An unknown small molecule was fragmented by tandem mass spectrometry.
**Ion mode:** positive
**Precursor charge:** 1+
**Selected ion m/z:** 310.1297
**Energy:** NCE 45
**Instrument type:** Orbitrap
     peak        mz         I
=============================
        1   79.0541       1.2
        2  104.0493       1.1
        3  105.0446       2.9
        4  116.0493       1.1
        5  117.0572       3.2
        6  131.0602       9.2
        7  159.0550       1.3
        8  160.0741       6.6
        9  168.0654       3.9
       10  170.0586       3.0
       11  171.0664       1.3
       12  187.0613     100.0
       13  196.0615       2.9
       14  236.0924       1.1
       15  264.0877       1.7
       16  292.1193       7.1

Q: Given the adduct [M+H]+, what is the neutral mass? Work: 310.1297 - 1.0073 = 309.1224 Da.
How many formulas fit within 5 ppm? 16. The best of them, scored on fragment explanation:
C16H15N5O2 -0.5 ppm, 97%
C11H16ClN9 +2.3 ppm, 89%
C13H16FN5O3 -4.2 ppm, 91%
Consensus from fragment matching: C16H15N5O2 (-0.5 ppm error, RDBE 12).
Candidate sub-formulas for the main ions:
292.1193 C16H14N5O+, loss of water (H2O)
187.0613 C9H7N4O+, loss of C7H9NO
160.0741 C8H8N4+, loss of C8H8NO2
131.0602 C8H7N2+, loss of C8H9N3O2
Structural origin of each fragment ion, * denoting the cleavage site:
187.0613 *C(=O)Nc1cn[nH]c1-c1ccccn1
160.0741 *Nc1cn[nH]c1-c1ccccn1
Formula C16H15N5O2 - structure O=C(Nc1cn[nH]c1-c1ccccn1)c1noc2c1CCCC2.
